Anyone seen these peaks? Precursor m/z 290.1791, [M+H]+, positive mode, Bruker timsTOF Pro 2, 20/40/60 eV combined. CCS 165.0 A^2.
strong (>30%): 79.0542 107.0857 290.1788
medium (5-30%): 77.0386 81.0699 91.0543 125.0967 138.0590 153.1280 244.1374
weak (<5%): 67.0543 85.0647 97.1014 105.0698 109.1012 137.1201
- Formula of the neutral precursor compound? C14H27NO3S
- Deduced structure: CCOC1CC(N(C)CCS(C)(=O)=O)C12CCCC2
- Which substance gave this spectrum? 3-ethoxy-N-(2-methanesulfonylethyl)-N-methylspiro[3.4]octan-1-amine
